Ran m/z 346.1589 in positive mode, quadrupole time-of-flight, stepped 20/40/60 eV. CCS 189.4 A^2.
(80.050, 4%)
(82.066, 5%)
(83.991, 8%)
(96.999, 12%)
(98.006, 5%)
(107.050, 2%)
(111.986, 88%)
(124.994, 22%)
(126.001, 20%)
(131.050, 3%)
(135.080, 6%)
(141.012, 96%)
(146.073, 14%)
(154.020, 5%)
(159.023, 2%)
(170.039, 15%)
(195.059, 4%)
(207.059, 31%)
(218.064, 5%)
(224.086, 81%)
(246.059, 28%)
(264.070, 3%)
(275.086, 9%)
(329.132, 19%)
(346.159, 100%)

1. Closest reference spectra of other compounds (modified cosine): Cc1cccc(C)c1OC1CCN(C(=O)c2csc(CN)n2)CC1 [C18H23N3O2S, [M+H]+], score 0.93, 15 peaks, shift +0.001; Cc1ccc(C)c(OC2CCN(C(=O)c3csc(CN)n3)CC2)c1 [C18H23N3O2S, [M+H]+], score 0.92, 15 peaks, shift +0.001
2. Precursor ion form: [M+H]+
3. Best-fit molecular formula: C18H23N3O2S
4. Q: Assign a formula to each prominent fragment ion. 329.132 C18H21N2O2S+; 224.086 C10H14N3OS+; 207.059 C10H11N2OS+; 170.039 C6H8N3OS+; 141.012 C5H5N2OS+; 126.001 C5H4NOS+; 124.994 C5H3NOS+; 111.986 C4H2NOS+
5. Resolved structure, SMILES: c1(CN)nc(C(=O)N2CCC(Oc3ccc(C)c(C)c3)CC2)cs1
